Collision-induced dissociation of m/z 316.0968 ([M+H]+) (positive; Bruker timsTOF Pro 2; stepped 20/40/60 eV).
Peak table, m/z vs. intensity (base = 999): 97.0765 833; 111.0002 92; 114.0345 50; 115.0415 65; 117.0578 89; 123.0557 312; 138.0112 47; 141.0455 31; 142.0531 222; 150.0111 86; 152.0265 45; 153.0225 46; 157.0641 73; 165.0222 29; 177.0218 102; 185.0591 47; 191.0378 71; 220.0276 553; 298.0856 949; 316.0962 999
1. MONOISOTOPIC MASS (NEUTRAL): 315.0887
2. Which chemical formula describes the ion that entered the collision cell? C15H15ClN5O+
3. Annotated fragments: 298.0856 C15H13ClN5+; 220.0276 C10H7ClN3O+; 97.0765 C5H9N2+
4. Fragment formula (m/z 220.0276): C10H7ClN3O+
5. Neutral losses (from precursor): H2O (water) to 298.0856
6. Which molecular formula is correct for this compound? C15H14ClN5O
7. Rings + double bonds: 11
8. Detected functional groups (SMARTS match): amide; benzene ring; pyrazole; aryl chloride
9. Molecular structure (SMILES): Cc1cc(C(=O)Nc2ccn(-c3ccccc3Cl)n2)n(C)n1
10. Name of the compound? N-[1-(2-chlorophenyl)-1H-pyrazol-3-yl]-1,3-dimethyl-1H-pyrazole-5-carboxamide
